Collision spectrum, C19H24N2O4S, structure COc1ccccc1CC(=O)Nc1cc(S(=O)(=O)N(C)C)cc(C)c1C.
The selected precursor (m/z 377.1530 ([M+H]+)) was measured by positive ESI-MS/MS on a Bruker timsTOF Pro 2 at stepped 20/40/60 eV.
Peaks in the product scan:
Abundant	91.0544 121.0654 210.0917 225.1153 377.1538
Less abundant	93.0703 120.0811 134.0968 182.0962 194.0966 208.1122 224.1077 229.1014 240.1388 268.1335
Low abundance	105.0703 180.0847 209.1187 221.0839 236.1077
CCS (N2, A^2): 193.7
